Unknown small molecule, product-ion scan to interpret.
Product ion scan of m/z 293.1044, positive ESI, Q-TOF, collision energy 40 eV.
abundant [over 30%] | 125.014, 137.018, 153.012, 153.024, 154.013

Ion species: [M+H-CH3OH]+
Composition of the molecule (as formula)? C16H21ClN2O3
Candidate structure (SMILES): CNC(=O)C1(COC)CCCN1C(=O)c1cccc(Cl)c1C
